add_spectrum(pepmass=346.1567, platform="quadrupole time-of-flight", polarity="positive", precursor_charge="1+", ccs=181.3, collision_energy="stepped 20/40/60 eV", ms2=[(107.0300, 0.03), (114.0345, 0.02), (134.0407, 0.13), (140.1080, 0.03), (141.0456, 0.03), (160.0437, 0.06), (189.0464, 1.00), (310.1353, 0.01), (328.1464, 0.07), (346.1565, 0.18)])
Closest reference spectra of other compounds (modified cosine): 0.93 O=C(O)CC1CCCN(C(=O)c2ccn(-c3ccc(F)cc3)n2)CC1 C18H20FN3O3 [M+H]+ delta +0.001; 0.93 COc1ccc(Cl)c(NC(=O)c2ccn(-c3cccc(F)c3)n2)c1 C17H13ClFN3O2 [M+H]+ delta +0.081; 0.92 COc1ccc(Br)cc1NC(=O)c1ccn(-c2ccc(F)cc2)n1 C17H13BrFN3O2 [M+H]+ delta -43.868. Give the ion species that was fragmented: [M+H]+. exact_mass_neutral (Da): 345.1489. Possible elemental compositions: C12H28ClN3O4S (+1.5 ppm), C18H20FN3O3 (+1.6 ppm), C10H27N5O4S2 (-3.0 ppm), C14H24F4NO2P (+3.9 ppm), C13H21ClFN7O (+4.1 ppm); 59 CHNOPSFCl formulas within 10 ppm. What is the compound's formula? C18H20FN3O3. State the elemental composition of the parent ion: C18H21FN3O3+. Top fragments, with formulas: 328.1464 C18H19FN3O2+; 189.0464 C10H6FN2O+; 160.0437 C9H5FN2+. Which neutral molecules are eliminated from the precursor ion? H2O (water) to 328.1464. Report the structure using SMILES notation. O=C(O)CCC1CCCCN1C(=O)c1ccn(-c2cccc(F)c2)n1.
